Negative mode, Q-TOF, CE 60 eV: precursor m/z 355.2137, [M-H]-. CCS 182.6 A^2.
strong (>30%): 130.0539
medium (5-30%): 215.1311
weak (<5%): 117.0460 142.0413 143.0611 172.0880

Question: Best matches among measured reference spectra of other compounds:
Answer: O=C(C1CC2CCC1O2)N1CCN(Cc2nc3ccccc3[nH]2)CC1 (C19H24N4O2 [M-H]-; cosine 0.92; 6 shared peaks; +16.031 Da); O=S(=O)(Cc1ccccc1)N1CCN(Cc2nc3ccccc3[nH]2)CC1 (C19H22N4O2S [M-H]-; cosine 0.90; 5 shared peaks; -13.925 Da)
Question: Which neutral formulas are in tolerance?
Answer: C20H28N4O2 (-0.7 ppm), C19H32O6 (+3.1 ppm), C16H24N10 (+6.8 ppm); 33 CHNOPSFCl formulas within 10 ppm
Question: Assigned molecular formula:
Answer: C20H28N4O2
Question: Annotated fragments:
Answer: 215.1311 C12H15N4-; 130.0539 C8H6N2-
Question: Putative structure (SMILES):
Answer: O=C(CCC1CCCCO1)N1CCN(Cc2nc3ccccc3[nH]2)CC1
